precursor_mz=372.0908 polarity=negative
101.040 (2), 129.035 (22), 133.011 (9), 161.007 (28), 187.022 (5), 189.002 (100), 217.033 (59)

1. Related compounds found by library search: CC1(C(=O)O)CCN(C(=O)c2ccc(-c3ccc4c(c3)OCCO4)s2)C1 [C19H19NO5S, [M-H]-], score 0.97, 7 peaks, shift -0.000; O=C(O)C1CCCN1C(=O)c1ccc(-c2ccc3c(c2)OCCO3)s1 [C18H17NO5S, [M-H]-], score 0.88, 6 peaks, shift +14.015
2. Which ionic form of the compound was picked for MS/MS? [M-H]-
3. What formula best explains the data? C19H19NO5S
4. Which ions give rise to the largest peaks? 217.033 C12H9O2S-; 189.002 C10H5O2S-; 187.022 C11H7OS-; 161.007 C9H5OS-
5. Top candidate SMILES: O=C(O)C1CCCN(C(=O)c2ccc(-c3ccc4c(c3)OCCO4)s2)C1
6. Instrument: Bruker timsTOF Pro 2
7. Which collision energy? 60 eV
8. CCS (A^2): 209.9
